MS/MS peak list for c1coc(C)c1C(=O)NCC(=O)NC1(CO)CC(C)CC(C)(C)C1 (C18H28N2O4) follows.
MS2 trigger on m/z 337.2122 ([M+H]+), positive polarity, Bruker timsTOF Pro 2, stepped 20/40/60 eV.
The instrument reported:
strong (>30%): 319.2016 [C18H27N2O3+] 154.1597 [C10H20N+] 137.1328 [C10H17+] 109.0284 [C6H5O2+]
medium (5-30%): 337.2138 [C18H29N2O4+] 197.0959 184.0613 165.0651 [C8H9N2O2+] 138.0540 [C7H8NO2+] 95.0851 [C7H11+] 93.0701 [C7H9+] 81.0697 [C6H9+]
weak (<5%): 169.1012 166.0490 [C8H8NO3+] 109.1017 [C8H13+] 67.0540 [C5H7+]
